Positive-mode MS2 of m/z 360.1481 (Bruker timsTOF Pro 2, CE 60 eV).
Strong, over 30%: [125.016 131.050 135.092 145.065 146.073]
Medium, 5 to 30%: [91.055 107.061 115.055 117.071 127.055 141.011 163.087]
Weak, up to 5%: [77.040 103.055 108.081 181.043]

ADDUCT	[M+H]+
FORMULA	C19H22ClN3O2
SMILES	O=C(Cc1n[nH]c2c1CCCC2)NC1CCCOc2c(Cl)cccc21
